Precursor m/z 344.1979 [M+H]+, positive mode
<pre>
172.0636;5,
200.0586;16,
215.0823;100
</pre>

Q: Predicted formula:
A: C19H25N3O3
Q: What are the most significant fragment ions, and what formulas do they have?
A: 215.0823 C12H11N2O2+, 200.0586 C11H8N2O2+, 172.0636 C10H8N2O+
Q: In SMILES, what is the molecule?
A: CCN(CC1CCOC1)C(=O)c1ccn(-c2cc(C)ccc2OC)n1
Q: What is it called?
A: N-ethyl-1-(2-methoxy-5-methylphenyl)-N-[(oxolan-3-yl)methyl]-1H-pyrazole-3-carboxamide
Q: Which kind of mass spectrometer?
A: Bruker timsTOF Pro 2
Q: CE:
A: 40 eV
Q: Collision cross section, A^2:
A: 182.2
